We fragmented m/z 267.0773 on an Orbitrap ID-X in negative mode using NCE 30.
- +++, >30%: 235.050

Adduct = [M-H]-
Neutral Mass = 268.0848
Formula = C15H12N2O3
Class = Isoquinolines and derivatives / Isoquinolones and derivatives
Smiles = COC(=O)c1[nH]c(=O)c2ccccc2c1-c1ccc[nH]1
Name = methyl 1-oxo-4-(1H-pyrrol-2-yl)-2H-isoquinoline-3-carboxylate
